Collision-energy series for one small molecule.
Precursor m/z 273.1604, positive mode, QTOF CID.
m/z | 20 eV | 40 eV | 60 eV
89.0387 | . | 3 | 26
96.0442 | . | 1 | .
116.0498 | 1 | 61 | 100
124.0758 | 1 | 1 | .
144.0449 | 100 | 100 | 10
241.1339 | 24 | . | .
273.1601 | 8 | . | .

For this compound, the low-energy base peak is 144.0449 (C9H6NO+) and the high-energy base peak is 116.0498 (C8H6N+).
1. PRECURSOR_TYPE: [M+H]+
2. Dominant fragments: 241.1339 C15H17N2O+, 144.0449 C9H6NO+, 116.0498 C8H6N+
3. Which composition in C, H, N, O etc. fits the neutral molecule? C16H20N2O2
4. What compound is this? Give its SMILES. C1CN(C(=O)c2ccc3[nH]ccc3c2)CC(C)(OC)C1
